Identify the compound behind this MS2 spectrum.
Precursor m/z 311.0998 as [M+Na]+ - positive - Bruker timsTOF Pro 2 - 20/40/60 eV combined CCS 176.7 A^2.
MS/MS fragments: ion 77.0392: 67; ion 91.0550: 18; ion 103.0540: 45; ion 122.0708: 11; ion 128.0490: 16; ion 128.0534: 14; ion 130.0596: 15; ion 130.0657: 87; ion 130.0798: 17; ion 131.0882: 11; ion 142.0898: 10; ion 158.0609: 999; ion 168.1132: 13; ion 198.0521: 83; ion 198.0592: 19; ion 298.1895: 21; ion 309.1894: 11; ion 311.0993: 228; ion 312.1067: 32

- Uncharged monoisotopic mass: 288.1110
- Label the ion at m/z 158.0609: C10H8NO+
- What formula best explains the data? C15H16N2O4
- Report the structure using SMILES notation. Cn1cc(C(=O)N2CCOCC2C(=O)O)c2ccccc21
